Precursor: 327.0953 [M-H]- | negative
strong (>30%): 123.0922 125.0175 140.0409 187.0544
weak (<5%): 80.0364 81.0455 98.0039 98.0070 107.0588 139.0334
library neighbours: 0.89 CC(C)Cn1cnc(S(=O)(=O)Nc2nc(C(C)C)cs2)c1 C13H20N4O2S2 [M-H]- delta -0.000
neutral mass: 328.1028
candidate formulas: C13H20N4O2S2 (-0.6 ppm), C13H26ClO3PS (-0.9 ppm), C14H26Cl2O2S (-1.5 ppm), C12H16N4O7 (+2.1 ppm), C14H20ClF3O3 (-8.3 ppm); 72 CHNOPSFCl formulas within 10 ppm
formula: C13H20N4O2S2
precursor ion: C13H19N4O2S2-
smiles: CC(C)Cn1cnc(S(=O)(=O)Nc2ncc(C(C)C)s2)c1
instrument: Bruker timsTOF Pro 2
collision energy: 40 eV
ccs: 263.3
